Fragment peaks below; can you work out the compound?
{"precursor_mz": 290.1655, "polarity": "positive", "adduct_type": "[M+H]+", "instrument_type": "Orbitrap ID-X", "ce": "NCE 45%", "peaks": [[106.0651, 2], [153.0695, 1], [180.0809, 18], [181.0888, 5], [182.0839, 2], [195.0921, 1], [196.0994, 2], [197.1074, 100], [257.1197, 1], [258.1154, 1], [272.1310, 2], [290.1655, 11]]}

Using [M+H]+, the arithmetic 290.1655 - 1.0073 gives 289.1582 Da for M.
5 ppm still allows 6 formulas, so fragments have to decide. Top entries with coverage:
C19H19N3 +1.1 ppm, 99%
C9H17F2N9 +2.5 ppm, 99%
C16H20FN3O -2.8 ppm, 83%
C11H23N5O2S +3.4 ppm, 6%
Candidate C19H19N3 preferred (+1.1 ppm, RDBE 12); candidates such as C9H17F2N9 achieve the same coverage only with more heteroatom kinds.
Proposed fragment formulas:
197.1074 C13H13N2+, loss of C6H7N
181.0888 C13H11N+, loss of C6H9N2
180.0809 C13H10N+, loss of C6H10N2
Class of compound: Triphenyl compounds
In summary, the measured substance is Nc1ccc(C(c2ccc(N)cc2)c2ccc(N)cc2)cc1, of composition C19H19N3.
